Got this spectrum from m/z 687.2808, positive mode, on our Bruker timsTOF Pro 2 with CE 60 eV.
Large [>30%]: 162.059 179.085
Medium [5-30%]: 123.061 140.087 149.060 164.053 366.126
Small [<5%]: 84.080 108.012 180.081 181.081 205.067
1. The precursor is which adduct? [2M+H]+
2. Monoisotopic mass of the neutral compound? 343.1366
3. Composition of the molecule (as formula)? C15H22FN3O3S
4. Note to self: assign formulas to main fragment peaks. 140.087 C8H11FN+; 123.061 C8H8F+
5. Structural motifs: sulfonamide; urea; benzene ring; piperidine; aryl fluoride
6. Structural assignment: CS(=O)(=O)N1CCCC(NC(=O)NCCc2ccc(F)cc2)C1
